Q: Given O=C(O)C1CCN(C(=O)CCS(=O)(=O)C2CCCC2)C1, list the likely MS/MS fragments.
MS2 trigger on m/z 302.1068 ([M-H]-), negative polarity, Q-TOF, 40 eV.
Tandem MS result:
63.962; 239 / 70.029; 130 / 114.056; 32 / 124.077; 422 / 133.033; 1000 / 168.066; 346
